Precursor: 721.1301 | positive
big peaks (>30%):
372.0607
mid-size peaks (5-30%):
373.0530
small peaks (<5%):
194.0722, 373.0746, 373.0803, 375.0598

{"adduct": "[2M+Na]+", "neutral_mass": "349.0697", "formula": "C16H13F2N3O2S", "smiles": "N#Cc1ccc(NC2CC2)c(NS(=O)(=O)c2c(F)cccc2F)c1", "instrument": "Bruker timsTOF Pro 2", "collision_energy": "20 eV", "ccs": "252.1"}
